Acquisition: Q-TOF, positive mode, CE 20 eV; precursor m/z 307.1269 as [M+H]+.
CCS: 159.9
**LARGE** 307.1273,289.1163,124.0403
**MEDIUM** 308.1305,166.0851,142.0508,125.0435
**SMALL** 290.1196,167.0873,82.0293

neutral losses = H2O (water) to 289.1163
formula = C13H17F3N2O3
smiles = Cc1nc(C(=O)N2CCCCC2C(O)C(F)(F)F)c(C)o1
name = 1-[1-(2,5-dimethyl-1,3-oxazole-4-carbonyl)piperidin-2-yl]-2,2,2-trifluoroethan-1-ol
